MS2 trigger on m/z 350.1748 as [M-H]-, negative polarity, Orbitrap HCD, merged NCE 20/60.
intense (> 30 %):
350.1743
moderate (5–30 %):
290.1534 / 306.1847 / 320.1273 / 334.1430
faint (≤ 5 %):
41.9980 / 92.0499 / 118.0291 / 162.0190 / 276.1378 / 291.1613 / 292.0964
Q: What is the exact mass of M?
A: 351.1834
Q: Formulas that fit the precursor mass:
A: C16H30ClNO5 (+2.4 ppm), C14H26F5NO3 (-3.4 ppm), C22H25NO3 (-3.9 ppm); 21 CHNOPSFCl formulas within 5 ppm
Q: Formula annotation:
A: C22H25NO3
Q: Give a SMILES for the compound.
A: CC1(C)CCC(C)(C)c2cc(C(=O)Nc3ccc(C(=O)O)cc3)ccc21
